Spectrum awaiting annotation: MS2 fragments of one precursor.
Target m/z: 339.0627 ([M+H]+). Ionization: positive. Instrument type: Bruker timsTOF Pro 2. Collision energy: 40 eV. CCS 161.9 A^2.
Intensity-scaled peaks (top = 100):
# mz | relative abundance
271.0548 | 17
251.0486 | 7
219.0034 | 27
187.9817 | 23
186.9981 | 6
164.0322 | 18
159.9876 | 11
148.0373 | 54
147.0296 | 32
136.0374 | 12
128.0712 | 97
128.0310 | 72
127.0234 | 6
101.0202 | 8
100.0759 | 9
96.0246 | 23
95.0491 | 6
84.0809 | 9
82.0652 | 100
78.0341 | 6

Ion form [M+H]+; neutral M computed as 339.0627 - 1.0073 = 338.0554.
Accurate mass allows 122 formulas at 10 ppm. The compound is C12H13F3N2O4S (+1.8 ppm, 6 rings plus double bonds).
How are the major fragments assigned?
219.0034 C7H5F2N2O2S+, loss of C5H9FO2
148.0373 C6H5F3N+, loss of C6H9NO4S
128.0712 C6H10NO2+, loss of C6H4F3NO2S
128.0310 C6H4F2N+, loss of C6H10FNO4S
82.0652 C5H8N+, loss of C7H6F3NO4S
This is 1-{[2-(trifluoromethyl)pyridin-3-yl]sulfonyl}piperidine-2-carboxylic acid (C12H13F3N2O4S): O=C(O)C1CCCCN1S(=O)(=O)c1cccnc1C(F)(F)F
